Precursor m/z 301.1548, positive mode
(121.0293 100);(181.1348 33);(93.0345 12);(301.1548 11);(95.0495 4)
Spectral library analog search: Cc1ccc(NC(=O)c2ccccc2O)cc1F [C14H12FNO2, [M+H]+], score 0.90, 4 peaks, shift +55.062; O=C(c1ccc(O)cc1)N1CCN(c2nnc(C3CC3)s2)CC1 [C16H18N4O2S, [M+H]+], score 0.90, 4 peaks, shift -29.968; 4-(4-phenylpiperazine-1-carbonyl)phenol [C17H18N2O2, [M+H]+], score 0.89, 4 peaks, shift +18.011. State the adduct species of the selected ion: [M+H-CH3OH]+. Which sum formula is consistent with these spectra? C18H24N2O4. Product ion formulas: 181.1348 C10H17N2O+; 121.0293 C7H5O2+; 93.0345 C6H5O+. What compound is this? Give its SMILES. COC(C)(C(=O)N1CCN(C(=O)c2ccc(O)cc2)CC1)C1CC1. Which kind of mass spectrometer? Bruker timsTOF Pro 2. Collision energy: stepped 20/40/60 eV. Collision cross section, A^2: 176.1.
